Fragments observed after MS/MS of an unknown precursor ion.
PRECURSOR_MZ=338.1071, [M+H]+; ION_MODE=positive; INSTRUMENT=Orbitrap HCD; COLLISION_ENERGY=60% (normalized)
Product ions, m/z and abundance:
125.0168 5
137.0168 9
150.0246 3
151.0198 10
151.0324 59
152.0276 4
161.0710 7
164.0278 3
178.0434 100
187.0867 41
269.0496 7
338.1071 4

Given [M+H]+, one obtains M = 338.1071 - 1.0073 = 337.0998 Da.
The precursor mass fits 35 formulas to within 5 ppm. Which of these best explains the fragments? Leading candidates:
C17H15N5OS +0.3 ppm, 100%
C9H17ClFN9S -0.6 ppm, 97%
C14H16FN5O2S -3.1 ppm, 97%
C15H20N3O2PS -4.6 ppm, 97%
Result: C17H15N5OS (+0.3 ppm, RDBE 13). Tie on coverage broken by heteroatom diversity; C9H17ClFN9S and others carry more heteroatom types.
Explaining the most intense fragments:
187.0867 C11H11N2O+, loss of C6H5N3S
178.0434 C8H8N3S+, loss of C9H8N2O
161.0710 C9H9N2O+, loss of C8H7N3S
152.0276 C6H6N3S+, loss of C11H10N2O
151.0198 C6H5N3S+, loss of C11H11N2O
137.0168 C6H5N2S+, loss of C11H11N3O
Candidate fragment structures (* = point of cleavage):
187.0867 *CCN(CC*)c1nc2ccccc2o1
152.0276 *N(*)c1nc2cnccc2s1
151.0198 *N(*)c1nc2cnccc2s1
137.0168 *c1nc2cnccc2s1
The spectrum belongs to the C17H15N5OS compound c1ccc2oc(N3CCN(c4nc5cnccc5s4)CC3)nc2c1.
